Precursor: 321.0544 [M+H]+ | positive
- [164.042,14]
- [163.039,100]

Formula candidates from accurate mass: C14H12N2O5S (+1.3 ppm), C17H11F3OS (-3.6 ppm), C9H12F4N2O4S (+5.4 ppm), C8H12ClF3N4O4 (-8.7 ppm), C18H12N2S2 (+9.2 ppm); 93 CHNOPSFCl formulas within 10 ppm
From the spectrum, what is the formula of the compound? C14H12N2O5S
Rings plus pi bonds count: 10
Exam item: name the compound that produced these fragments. 2-{[(2,3-dihydro-1,4-benzodioxin-6-yl)formamido]methyl}-1,3-thiazole-4-carboxylic acid
Translate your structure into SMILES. O=C(NCc1nc(C(=O)O)cs1)c1ccc2c(c1)OCCO2
Instrument: Bruker timsTOF Pro 2
Collision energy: 20 eV
CCS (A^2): 239.4
